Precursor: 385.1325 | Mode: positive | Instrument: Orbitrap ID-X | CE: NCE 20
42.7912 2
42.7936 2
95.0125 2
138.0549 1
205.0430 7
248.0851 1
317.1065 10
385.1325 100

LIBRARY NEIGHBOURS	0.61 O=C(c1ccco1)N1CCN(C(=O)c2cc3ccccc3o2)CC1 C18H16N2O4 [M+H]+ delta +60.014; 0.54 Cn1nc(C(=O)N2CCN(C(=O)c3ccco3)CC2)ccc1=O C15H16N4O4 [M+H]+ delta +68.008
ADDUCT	[M+H]+
CANDIDATE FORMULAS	C9H24ClF2N6O4P (-0.3 ppm), C19H20N4O3S (-1.0 ppm), C12H22F5N2O4P (+3.9 ppm), C11H19ClF2N8O3 (+4.0 ppm); 64 CHNOPSFCl formulas within 5 ppm
FORMULA	C19H20N4O3S
PRECURSOR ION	C19H21N4O3S+
SMILES	Cn1c(N2CCN(C(=O)c3ccco3)CC2)nc2sc3c(c2c1=O)CCC3
